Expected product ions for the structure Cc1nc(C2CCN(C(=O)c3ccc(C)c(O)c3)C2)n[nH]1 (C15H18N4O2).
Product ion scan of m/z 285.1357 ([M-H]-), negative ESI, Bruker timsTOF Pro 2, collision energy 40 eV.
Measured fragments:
strong (>30%): 151.1010 202.0867 [C12H12NO2-]
medium (5-30%): 108.0544
CCS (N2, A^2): 190.2
